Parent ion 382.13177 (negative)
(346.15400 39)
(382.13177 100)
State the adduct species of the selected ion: [M+Cl]-. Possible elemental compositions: C12H27ClFN3O5 (+0.1 ppm), C21H21N3O2 (-2.9 ppm), C17H17N9 (+4.8 ppm); 25 CHNOPSFCl formulas within 5 ppm. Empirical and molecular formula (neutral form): C21H21N3O2. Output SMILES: n1cc(C(=O)NCCCNC(=O)c2cccc3ccccc23)ccc1C. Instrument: Orbitrap ID-X. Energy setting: stepped or merged NCE 15/20/60.
